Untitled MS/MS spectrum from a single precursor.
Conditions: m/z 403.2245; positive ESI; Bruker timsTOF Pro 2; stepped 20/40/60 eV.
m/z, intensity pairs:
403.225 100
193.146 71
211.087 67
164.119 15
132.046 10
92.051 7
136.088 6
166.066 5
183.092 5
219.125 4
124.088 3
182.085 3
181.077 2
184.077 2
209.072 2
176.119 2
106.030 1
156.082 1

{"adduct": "[M+H]+", "formula": "C23H26N6O", "smiles": "O=C(c1ccccc1NCc1cccnc1)N1CCCC(c2nnc3n2CCC3)C1", "name": "N-[(pyridin-3-yl)methyl]-2-(3-{5H,6H,7H-pyrrolo[2,1-c][1,2,4]triazol-3-yl}piperidine-1-carbonyl)aniline"}
